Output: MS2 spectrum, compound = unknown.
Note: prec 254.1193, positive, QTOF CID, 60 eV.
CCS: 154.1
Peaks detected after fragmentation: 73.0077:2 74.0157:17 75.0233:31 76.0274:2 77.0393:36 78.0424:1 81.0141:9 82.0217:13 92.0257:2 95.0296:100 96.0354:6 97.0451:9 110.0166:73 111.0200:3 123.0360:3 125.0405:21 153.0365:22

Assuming [M+H]+, subtracting the adduct gives 254.1193 - 1.0073 = 253.1120 Da for the neutral.
Only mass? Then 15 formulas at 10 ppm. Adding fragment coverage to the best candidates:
C13H16FNO3 +2.4 ppm, 97%
C7H17FN5O2P +6.5 ppm, 52%
C16H15NO2 +6.9 ppm, 52%
C11H13F2N5 -7.4 ppm, 92%
C6H13F2N7O2 +8.5 ppm, 52%
On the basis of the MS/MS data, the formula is C13H16FNO3 (+2.4 ppm; 6 rings and double bonds).
Subformula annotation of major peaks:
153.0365 C8H6FO2+, loss of C5H11NO
125.0405 C7H6FO+, loss of C6H11NO2
110.0166 C6H3FO+, loss of C7H14NO2
97.0451 C6H6F+, loss of C7H11NO3
95.0296 C6H4F+, loss of C7H13NO3
82.0217 C5H3F+, loss of C8H14NO3
75.0233 C6H3+, loss of C7H14FNO3
Thus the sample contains 3-fluoro-4-methoxy-N-[(oxolan-2-yl)methyl]benzamide (C13H16FNO3), drawn as COc1ccc(C(=O)NCC2CCCO2)cc1F.
